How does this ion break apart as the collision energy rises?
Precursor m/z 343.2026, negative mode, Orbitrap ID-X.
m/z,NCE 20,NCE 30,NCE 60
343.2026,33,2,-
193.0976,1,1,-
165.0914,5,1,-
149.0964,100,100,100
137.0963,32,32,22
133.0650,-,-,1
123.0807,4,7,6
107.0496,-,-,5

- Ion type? [M-H]-
- Fragment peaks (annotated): 149.0964 C10H13O-; 137.0963 C9H13O-
- Molecular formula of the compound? C20H28N2O3
- Inferred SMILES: Cc1ccc(C(C)C)c(OCC(=O)NN=C2CC(=O)CC(C)(C)C2)c1
